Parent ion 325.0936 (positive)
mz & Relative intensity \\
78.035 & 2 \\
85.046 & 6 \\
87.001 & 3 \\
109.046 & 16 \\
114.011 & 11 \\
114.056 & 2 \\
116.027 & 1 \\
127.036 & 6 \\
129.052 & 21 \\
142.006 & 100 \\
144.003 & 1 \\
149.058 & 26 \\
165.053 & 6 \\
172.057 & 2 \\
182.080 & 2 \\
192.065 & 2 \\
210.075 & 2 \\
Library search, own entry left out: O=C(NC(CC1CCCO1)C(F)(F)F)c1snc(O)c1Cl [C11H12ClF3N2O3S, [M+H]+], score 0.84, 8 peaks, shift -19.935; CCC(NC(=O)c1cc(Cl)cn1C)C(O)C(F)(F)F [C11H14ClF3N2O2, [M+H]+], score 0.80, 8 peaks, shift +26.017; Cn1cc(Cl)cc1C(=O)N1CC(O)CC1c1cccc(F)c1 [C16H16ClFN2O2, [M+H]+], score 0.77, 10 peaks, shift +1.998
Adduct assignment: [M+H]+
Write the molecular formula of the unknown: C13H16ClF3N2O2
Main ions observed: 149.058 C7H8F3+, 129.052 C4H8F3O+, 109.046 C4H7F2O+
DBE: 5
Which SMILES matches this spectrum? C1CCCN(C(=O)c2cc(Cl)cn2C)C1C(O)C(F)(F)F
Instrument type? Bruker timsTOF Pro 2
Collision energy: 40 eV
